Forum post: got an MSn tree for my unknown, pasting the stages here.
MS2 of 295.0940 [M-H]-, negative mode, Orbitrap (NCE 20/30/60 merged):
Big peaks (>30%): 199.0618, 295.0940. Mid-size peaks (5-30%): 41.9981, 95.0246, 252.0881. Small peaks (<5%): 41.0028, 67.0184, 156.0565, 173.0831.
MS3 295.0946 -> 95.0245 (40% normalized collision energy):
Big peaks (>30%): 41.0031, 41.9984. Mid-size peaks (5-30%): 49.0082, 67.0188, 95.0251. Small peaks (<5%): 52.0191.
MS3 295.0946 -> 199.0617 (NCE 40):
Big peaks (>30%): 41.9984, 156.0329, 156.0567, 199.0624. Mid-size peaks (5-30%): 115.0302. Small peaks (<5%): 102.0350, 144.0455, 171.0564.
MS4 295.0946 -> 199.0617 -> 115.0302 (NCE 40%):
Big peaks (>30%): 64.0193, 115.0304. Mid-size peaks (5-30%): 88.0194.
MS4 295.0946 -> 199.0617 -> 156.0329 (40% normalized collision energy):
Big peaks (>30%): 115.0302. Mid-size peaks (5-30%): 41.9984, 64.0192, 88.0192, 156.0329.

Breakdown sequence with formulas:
C14H11N6O2- -(C10H8N4O)-> C4H3N2O-
C14H11N6O2- -(C4H4N2O)-> C10H7N4O- -(CH3N2)-> C9H4N2O-
formula	C14H12N6O2
smiles	Cc1nc(-c2cccc(NC(=O)c3ccc(=O)[nH]n3)c2)n[nH]1
